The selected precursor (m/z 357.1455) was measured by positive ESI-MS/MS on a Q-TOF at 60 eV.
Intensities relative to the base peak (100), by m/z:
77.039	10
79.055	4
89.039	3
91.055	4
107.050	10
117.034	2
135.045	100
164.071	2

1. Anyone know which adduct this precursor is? [M+H]+
2. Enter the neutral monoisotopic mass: 356.1372
3. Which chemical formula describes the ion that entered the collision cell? C19H21N2O5+
4. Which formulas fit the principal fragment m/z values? 135.045 C8H7O2+; 107.050 C7H7O+; 91.055 C7H7+; 79.055 C6H7+; 77.039 C6H5+
5. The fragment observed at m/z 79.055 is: C6H7+
6. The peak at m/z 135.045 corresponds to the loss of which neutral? C11H14N2O3
7. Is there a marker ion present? 91.055 = benzyl/tropylium, 77.039 = phenyl
8. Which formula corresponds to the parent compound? C19H20N2O5
9. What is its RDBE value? 11
10. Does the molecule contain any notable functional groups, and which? carboxylic acid; amide; tertiary amine; benzene ring
11. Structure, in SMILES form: c12cc(NC(=O)CN(C)Cc3cccc(C(=O)O)c3)ccc1OCCO2
